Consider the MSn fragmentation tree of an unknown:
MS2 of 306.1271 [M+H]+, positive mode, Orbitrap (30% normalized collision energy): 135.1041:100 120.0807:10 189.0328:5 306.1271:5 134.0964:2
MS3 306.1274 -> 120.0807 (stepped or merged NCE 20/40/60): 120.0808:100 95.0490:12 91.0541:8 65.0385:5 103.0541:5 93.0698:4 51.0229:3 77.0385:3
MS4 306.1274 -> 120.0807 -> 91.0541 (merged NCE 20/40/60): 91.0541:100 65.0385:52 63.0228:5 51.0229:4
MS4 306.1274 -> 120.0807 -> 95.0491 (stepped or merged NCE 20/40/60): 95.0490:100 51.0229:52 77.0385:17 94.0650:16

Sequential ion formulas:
C15H20N3O2S+ -(C7H10N2O2S)-> C8H10N+ -(CH3N)-> C7H7+
Formula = C15H19N3O2S
Smiles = CCc1cccc(C)c1NS(=O)(=O)c1cnc2n1CCC2
